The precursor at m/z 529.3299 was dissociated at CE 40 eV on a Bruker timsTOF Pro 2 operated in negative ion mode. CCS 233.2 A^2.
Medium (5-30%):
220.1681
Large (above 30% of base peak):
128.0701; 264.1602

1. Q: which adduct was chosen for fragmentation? [2M-H]-
2. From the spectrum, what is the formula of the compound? C15H23NO3
3. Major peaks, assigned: 264.1602 C15H22NO3-, 128.0701 C6H10NO2-
4. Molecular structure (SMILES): CC1CCC(=CC(=O)N2CCCC(C(=O)O)C2)CC1
5. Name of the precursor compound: 1-[2-(4-methylcyclohexylidene)acetyl]piperidine-3-carboxylic acid
